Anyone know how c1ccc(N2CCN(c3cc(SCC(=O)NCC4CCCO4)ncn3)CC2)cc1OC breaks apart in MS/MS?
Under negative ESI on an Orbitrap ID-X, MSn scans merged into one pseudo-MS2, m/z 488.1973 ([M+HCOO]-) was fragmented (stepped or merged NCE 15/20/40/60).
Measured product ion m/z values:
m/z: 44.998 | intensity: 999
m/z: 315.128 | intensity: 264 | assignment: C16H19N4OS-
m/z: 300.105 | intensity: 240
m/z: 442.192 | intensity: 88 | assignment: C22H28N5O3S-
m/z: 166.044 | intensity: 78 | assignment: C7H8N3S-
m/z: 285.136 | intensity: 65
m/z: 148.077 | intensity: 48 | assignment: C9H10NO-
m/z: 269.141 | intensity: 27 | assignment: C15H17N4O-
